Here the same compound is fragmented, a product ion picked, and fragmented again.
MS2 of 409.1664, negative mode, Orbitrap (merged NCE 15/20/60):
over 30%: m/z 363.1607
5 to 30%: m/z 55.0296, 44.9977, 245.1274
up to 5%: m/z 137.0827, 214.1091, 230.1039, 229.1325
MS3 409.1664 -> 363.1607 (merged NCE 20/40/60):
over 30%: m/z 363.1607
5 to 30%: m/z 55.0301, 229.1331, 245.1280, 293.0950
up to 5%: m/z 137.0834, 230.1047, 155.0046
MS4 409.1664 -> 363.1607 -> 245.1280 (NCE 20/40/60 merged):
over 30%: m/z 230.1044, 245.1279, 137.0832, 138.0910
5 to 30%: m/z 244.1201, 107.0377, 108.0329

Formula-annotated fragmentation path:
C17H25N6O4S- -(CH2O2)-> C16H23N6O2S-
Adduct	[M+HCOO]-
Formula	C16H24N6O2S
Smiles	CC(C)c1nnc(CNc2ccc(S(=O)(=O)N3CCCC3)cn2)n1C
